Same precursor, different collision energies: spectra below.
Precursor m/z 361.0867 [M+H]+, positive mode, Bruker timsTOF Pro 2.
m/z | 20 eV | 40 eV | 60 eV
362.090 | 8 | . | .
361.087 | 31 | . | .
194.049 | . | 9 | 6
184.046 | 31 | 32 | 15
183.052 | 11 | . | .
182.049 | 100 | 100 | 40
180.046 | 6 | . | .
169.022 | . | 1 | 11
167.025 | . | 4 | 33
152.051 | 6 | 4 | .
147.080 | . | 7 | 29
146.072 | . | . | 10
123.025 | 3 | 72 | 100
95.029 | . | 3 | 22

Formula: C17H14ClFN4O2. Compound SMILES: Cn1c(NC(=O)CNC(=O)c2ccccc2F)nc2cc(Cl)ccc21. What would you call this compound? N-(5-chloro-1-methyl-1H-1,3-benzodiazol-2-yl)-2-[(2-fluorophenyl)formamido]acetamide.
